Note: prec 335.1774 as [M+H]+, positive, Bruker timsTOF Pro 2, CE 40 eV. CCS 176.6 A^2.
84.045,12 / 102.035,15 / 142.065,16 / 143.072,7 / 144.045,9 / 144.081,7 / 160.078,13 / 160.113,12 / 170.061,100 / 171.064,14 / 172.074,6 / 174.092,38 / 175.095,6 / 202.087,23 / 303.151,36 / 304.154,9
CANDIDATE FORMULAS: C18H23FN2O3 (+2.6 ppm), C14H27F4O2P (+4.9 ppm), C13H26N4O4S (+7.9 ppm); 40 CHNOPSFCl formulas within 10 ppm
FORMULA: C18H23FN2O3
PRECURSOR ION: C18H24FN2O3+
FRAGMENTS: 303.151 C17H20FN2O2+, 174.092 C11H12NO+, 160.078 C7H11FNO2+, 144.081 C10H10N+, 144.045 C9H6NO+, 142.065 C10H8N+, 102.035 C4H5FNO+, 84.045 C4H6NO+
NEUTRAL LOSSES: CH4O (methanol) to 303.151
SMILES: COCCn1c(C(=O)N2CCCOC(CF)C2)cc2ccccc21
